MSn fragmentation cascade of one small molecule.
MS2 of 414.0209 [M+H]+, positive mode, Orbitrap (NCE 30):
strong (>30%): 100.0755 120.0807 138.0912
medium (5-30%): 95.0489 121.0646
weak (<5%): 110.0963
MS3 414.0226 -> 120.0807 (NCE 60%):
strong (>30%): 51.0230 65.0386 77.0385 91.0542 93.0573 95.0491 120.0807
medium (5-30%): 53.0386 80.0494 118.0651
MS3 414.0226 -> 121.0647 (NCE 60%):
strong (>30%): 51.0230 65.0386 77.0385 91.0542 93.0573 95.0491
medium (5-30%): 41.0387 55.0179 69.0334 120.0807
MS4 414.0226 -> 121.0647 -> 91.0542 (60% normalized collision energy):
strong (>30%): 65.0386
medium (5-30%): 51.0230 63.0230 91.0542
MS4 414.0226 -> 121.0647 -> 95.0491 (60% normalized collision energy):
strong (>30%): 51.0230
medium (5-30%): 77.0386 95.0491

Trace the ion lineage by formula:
C16H18BrClN3O3+ -(C8H8BrClN2O3)-> C8H10N+
C16H18BrClN3O3+ -(C8H9BrClN3O2)-> C8H9O+ -(CH2O)-> C7H7+
C16H18BrClN3O3+ -(C8H9BrClN3O2)-> C8H9O+ -(C2H2)-> C6H7O+
{"formula": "C16H17BrClN3O3", "class": "Benzodiazines", "np_class": "Alkaloids > Anthranilic acid alkaloids", "smiles": "O=C(CC1NCCCC1O)Cn1cnc2cc(Br)c(Cl)cc2c1=O", "name": "Halofuginone"}
